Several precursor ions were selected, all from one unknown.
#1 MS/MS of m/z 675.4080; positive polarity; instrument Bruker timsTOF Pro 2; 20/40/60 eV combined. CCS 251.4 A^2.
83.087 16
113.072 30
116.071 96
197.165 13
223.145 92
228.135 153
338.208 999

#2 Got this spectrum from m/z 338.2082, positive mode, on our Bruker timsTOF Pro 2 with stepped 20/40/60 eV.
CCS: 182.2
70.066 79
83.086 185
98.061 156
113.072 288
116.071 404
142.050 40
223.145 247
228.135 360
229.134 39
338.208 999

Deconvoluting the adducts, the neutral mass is 337.2004 from 675.4080 as [2M+H]+; 337.2009 from 338.2082 as [M+H]+.
Q: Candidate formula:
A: C17H27N3O4
Q: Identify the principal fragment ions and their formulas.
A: from the [M+H]+ precursor, 228.135 C10H18N3O3+, 223.145 C12H19N2O2+, 116.071 C5H10NO2+, 113.072 C5H9N2O+, 83.086 C6H11+
Q: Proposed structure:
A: O=C(O)C1CCN(C(=O)NC2CCN(C(=O)C3CCCCC3)C2)C1
